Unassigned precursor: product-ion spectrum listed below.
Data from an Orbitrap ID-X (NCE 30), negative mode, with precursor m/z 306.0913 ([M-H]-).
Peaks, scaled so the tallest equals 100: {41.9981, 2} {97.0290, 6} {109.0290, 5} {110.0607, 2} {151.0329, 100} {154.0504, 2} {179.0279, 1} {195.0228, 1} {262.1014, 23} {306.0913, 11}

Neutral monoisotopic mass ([M-H]-): 306.0913 + 1.0073 = 307.0986 Da
My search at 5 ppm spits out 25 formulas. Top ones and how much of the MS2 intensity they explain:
C13H19ClFNO4 -0.3 ppm, 100%
C12H19FNO5P +0.3 ppm, 100%
C10H21F3NO2PS +1.0 ppm, 97%
C14H17N3O3S -1.6 ppm, 100%
C8H18N7O2PS +1.8 ppm, 99%
Tied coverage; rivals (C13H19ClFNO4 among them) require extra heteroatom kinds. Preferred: C14H17N3O3S, -1.6 ppm, RDBE 8.
Diagnostic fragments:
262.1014 C13H16N3OS-, loss of carbon dioxide (CO2)
151.0329 C7H7N2S-, loss of C7H9NO3
109.0290 C6H5O2-, loss of C8H11N3OS
97.0290 C5H5O2-, loss of C9H11N3OS
Annotation: Cc1nn(C)c2sc(C(=O)N3CCC(CC(=O)O)C3)cc12, C14H17N3O3S
